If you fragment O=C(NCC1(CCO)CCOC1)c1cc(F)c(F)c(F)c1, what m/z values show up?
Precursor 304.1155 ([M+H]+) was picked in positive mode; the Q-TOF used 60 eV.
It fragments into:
masses = [77.038, 79.054, 81.014, 91.055, 131.011, 159.006, 159.043];
heights = [12, 5, 15, 6, 100, 50, 5];
